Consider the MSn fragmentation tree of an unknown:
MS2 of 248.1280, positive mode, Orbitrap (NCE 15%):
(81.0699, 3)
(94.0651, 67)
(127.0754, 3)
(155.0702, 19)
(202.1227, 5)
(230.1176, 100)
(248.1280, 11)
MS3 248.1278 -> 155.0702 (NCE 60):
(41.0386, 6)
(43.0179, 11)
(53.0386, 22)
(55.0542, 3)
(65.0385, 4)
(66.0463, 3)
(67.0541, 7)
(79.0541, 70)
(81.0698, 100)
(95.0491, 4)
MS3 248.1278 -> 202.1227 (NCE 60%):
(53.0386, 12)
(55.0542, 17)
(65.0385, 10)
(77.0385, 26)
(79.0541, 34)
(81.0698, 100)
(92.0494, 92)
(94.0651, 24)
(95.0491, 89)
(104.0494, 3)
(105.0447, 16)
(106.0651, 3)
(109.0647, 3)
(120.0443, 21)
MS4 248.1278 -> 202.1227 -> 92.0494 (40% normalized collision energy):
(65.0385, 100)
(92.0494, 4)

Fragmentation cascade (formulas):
C14H18NO3+ -(C6H7N)-> C8H11O3+
C14H18NO3+ -(CH2O2)-> C13H16NO+ -(C7H10O)-> C6H6N+
adduct	[M+H]+
formula	C14H17NO3
smiles	C1CCCC(C(=O)Nc2ccccc2)C1C(=O)O
